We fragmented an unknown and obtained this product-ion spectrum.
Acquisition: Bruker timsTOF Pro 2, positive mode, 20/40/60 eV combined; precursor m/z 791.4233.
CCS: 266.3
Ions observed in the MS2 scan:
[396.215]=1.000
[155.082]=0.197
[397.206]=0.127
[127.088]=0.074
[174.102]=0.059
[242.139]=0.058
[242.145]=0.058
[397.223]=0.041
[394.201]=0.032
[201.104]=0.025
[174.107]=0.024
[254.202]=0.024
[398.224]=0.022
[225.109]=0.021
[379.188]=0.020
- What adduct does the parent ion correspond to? [2M+H]+
- Formula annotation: C20H25N7O2
- Compound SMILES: CC(C(=O)Nc1nc2ccccc2n1CCCn1ccnc1)N1CCNCC1=O
- What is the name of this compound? N-{1-[3-(1H-imidazol-1-yl)propyl]-1H-1,3-benzodiazol-2-yl}-2-(2-oxopiperazin-1-yl)propanamide
